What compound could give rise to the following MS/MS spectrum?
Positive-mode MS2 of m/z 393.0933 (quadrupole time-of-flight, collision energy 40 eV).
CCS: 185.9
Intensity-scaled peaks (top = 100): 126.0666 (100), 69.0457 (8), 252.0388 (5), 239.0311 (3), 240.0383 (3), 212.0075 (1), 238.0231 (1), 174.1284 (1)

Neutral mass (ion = [M+H]+): 393.0933 - 1.0073 = 392.0860 Da.
The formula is C17H21BrN4O2 (+3.2 ppm, RDBE 9).
Annotated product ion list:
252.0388 C12H15BrN+, loss of C5H7N3O2
239.0311 C11H14BrN+, loss of C6H8N3O2
126.0666 C5H8N3O+, loss of C12H14BrNO
Observed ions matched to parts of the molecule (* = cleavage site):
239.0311 *N1CCCc2cc(Br)cc(CC)c21
126.0666 *Cn1nc(C)n(C)c1=O
These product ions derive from CCc1cc(Br)cc2c1N(C(=O)Cn1nc(C)n(C)c1=O)CCC2, molecular formula C17H21BrN4O2.
